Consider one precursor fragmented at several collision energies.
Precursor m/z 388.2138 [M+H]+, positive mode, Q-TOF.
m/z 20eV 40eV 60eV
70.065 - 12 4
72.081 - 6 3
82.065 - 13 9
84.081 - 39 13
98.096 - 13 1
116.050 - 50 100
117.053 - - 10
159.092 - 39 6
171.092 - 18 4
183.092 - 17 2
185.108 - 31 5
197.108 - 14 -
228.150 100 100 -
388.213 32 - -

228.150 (C14H18N3+) rules the low-energy spectrum, and 116.050 (C8H6N+) rules the high-energy one.
Q: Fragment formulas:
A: 228.150 C14H18N3+; 197.108 C13H13N2+; 185.108 C12H13N2+; 183.092 C12H11N2+; 171.092 C11H11N2+; 159.092 C10H11N2+; 116.050 C8H6N+; 98.096 C6H12N+
Q: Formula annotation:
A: C23H25N5O
Q: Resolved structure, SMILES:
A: Cc1cccc(-c2noc(CN3CCCN(Cc4ccc(C#N)cc4)CC3)n2)c1
Q: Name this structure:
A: 4-[(4-{[3-(3-methylphenyl)-1,2,4-oxadiazol-5-yl]methyl}-1,4-diazepan-1-yl)methyl]benzonitrile
